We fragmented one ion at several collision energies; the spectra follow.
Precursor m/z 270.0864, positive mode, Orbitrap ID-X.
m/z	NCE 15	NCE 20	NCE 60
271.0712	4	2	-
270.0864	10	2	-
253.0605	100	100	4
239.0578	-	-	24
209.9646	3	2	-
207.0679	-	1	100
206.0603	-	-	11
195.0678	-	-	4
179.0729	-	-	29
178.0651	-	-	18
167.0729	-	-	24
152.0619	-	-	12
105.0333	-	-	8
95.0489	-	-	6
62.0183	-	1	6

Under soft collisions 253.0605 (C14H9N2O3+) leads; under hard collisions 207.0679 (C14H9NO+) leads.
Precursor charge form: [M+H]+
Key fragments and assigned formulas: 253.0605 C14H9N2O3+; 239.0578 C14H9NO3+; 207.0679 C14H9NO+; 206.0603 C14H8NO+; 179.0729 C13H9N+; 178.0651 C13H8N+
Elemental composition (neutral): C14H11N3O3
Structure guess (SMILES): O=C1NC(c2ccc([N+](=O)[O-])cc2)Nc2ccccc21
Name: 2-(4-nitrophenyl)-2,3-dihydroquinazolin-4(1h)-one
